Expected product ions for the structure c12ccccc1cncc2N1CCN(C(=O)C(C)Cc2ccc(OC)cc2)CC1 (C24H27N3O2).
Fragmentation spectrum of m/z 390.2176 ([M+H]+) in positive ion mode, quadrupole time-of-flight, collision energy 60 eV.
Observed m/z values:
mass      I(rel)    annotation
=============================
77.0388   5         C6H5+
78.0464   3         C6H6+
83.0606   3         C4H7N2+
91.0545   9         C7H7+
121.0652  100       C8H9O+
128.0498  2         C9H6N+
130.0653  4         C9H8N+
132.0812  3         C9H10N+
144.0774  3
149.0965  2         C10H13O+
154.0657  3         C11H8N+
156.0702  2         C10H8N2+
157.0765  28        C10H9N2+
169.0764  5         C11H9N2+
171.0922  14        C11H11N2+
214.1345  6         C13H16N3+
